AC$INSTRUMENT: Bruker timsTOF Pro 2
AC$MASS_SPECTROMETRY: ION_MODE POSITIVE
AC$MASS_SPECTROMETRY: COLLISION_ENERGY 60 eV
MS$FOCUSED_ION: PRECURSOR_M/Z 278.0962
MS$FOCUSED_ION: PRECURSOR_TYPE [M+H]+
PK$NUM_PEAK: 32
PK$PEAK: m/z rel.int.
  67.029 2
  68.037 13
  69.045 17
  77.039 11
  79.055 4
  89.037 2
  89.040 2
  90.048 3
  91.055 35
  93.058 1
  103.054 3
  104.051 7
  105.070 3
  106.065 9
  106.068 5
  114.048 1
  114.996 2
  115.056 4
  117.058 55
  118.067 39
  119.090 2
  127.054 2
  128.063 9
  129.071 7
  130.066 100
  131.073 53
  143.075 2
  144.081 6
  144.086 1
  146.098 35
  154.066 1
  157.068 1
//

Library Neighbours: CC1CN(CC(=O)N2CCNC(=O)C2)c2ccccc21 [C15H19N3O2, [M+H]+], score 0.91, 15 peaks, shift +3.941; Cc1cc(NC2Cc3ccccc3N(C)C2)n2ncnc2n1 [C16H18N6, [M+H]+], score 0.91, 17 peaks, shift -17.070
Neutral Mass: 277.0885
Formula: C13H15N3O2S
Precursor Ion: C13H16N3O2S+
Fragments: 131.073 C9H9N+, 130.066 C9H8N+, 118.067 C8H8N+, 117.058 C8H7N+, 91.055 C7H7+, 77.039 C6H5+, 69.045 C3H5N2+, 68.037 C3H4N2+
Groups: aniline nitrogen, sulfonamide, benzene ring, pyrazole
Smiles: CC1Cc2ccccc2N(S(=O)(=O)c2cn[nH]c2)C1
